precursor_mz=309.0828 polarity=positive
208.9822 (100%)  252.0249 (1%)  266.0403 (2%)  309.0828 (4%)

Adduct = [M+H]+
Formula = C15H17ClN2OS
Precursor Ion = C15H18ClN2OS+
Smiles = Cc1ccc2c(Cl)c(C(=O)N3CCN(C)CC3)sc2c1
Instrument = Orbitrap ID-X
Collision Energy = NCE 30%
